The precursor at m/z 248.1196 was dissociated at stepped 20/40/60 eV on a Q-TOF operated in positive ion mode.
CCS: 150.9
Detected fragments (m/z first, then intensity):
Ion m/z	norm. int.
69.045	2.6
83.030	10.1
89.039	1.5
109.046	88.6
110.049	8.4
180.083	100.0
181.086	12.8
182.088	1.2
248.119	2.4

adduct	[M+H]+
formula	C13H14FN3O
smiles	c1cncn1CCNC(=O)Cc1ccccc1F
name	2-(2-fluorophenyl)-N-[2-(1H-imidazol-1-yl)ethyl]acetamide
